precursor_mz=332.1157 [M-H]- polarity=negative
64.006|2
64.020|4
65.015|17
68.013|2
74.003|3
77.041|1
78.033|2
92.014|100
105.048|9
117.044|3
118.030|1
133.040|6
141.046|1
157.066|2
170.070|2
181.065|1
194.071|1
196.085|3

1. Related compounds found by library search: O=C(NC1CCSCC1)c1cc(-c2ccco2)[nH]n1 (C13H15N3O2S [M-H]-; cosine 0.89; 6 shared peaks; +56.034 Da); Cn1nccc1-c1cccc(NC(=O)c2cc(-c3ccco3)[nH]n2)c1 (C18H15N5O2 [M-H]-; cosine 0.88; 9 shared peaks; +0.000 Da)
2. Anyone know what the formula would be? C18H15N5O2
3. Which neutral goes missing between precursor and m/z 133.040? C11H9N3O
4. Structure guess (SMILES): Cn1ccnc1-c1cccc(NC(=O)c2cc(-c3ccco3)[nH]n2)c1
5. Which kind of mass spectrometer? Bruker timsTOF Pro 2
6. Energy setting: 60 eV
7. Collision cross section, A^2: 186.8
